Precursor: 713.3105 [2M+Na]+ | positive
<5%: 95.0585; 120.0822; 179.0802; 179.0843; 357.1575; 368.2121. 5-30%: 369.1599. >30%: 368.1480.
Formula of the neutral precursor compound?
C17H20FN5O2
Functional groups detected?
amide, urea, benzene ring, pyrazole, aryl fluoride
Which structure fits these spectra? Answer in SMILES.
Cn1cc(CCCNC(=O)c2cc(N3CCNC3=O)ccc2F)cn1
Which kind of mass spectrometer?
Bruker timsTOF Pro 2
Collision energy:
60 eV
CCS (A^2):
249.1
